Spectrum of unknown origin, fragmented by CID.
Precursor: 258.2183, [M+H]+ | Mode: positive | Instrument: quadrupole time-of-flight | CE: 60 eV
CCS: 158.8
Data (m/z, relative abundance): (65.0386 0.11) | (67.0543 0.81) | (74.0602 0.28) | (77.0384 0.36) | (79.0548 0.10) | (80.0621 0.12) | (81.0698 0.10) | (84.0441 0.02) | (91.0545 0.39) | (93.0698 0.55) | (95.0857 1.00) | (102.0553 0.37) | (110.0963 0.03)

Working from [M+H]+: M = 258.2183 - 1.0073 = 257.2110 Da.
Within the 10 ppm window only C13H27N3O2 is returned (error +2.7 ppm, RDBE 2).
Given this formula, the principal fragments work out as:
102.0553 C4H8NO2+, loss of C9H20N2
95.0857 C7H11+, loss of C6H17N3O2
93.0698 C7H9+, loss of C6H19N3O2
91.0545 C7H7+, loss of C6H21N3O2
77.0384 C6H5+, loss of C7H23N3O2
74.0602 C3H8NO+, loss of C10H20N2O
67.0543 C5H7+, loss of C8H21N3O2
Annotated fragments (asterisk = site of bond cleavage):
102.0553 *C(=O)N(C)CCO
95.0857 *CC1(C*)CCCC1
93.0698 *CC1(C*)CCCC1
74.0602 *N(C)CCO
Structure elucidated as CN(C)CC1(CNC(=O)N(C)CCO)CCCC1; its formula is C13H27N3O2.
